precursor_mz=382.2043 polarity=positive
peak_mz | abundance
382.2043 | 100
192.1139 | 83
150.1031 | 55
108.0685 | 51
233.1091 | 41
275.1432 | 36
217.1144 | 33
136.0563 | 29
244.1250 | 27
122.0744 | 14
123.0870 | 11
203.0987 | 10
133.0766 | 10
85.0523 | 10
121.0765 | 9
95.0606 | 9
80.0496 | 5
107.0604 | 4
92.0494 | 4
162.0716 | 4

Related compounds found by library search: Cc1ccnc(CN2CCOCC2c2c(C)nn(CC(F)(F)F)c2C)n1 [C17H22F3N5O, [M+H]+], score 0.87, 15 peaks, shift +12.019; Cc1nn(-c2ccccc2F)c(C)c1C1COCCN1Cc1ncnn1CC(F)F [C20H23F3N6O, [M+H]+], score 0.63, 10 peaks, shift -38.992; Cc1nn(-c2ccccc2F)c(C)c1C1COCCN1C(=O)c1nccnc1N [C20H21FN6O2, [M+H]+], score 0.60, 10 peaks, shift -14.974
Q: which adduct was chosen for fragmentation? [M+H]+
What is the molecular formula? C21H24FN5O
Major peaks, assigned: 244.1250 C14H15FN3+, 233.1091 C13H14FN2O+, 217.1144 C13H14FN2+, 203.0987 C12H12FN2+, 192.1139 C10H14N3O+, 121.0765 C7H9N2+, 95.0606 C5H7N2+, 80.0496 C5H6N+
In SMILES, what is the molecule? Cc1cc(CN2CCOCC2c2c(C)nn(-c3ccccc3F)c2C)ncn1
Instrument: Bruker timsTOF Pro 2
Which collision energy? 20/40/60 eV combined
Collision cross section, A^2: 189.7
